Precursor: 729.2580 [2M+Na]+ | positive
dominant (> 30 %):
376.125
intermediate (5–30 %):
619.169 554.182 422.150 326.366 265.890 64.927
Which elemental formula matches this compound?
C20H17F2N3O
Instrument:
Bruker timsTOF Pro 2
Which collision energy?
20 eV
CCS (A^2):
254.4
